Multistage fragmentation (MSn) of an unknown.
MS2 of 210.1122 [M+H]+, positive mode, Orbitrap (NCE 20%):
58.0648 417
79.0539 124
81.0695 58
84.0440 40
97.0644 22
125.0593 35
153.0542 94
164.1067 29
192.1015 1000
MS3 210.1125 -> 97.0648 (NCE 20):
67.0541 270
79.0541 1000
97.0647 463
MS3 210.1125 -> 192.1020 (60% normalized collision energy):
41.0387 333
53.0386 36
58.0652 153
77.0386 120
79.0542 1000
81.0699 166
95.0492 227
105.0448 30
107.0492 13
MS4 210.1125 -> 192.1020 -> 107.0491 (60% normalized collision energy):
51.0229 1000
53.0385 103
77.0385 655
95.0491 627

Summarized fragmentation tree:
C11H16NO3+ -(C5H7NO2)-> C6H9O+
C11H16NO3+ -(H2O)-> C11H14NO2+ -(C4H7NO)-> C7H7O+
Q: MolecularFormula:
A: C11H15NO3
Q: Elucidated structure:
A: O=C(O)C1CC=CCC1C(=O)NC1CC1
